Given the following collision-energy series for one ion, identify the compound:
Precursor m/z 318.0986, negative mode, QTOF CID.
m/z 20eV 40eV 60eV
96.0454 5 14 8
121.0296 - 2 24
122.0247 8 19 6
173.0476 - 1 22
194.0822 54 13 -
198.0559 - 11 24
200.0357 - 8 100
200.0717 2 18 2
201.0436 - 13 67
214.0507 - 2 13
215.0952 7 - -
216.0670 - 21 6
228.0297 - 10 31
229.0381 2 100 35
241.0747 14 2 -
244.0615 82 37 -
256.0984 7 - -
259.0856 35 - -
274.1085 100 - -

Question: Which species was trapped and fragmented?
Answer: [M-H]-
Question: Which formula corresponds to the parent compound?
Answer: C16H17NO6
Question: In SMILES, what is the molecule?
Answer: COc1cc(C)c(C(=O)NCc2ccc(C(=O)O)o2)cc1OC
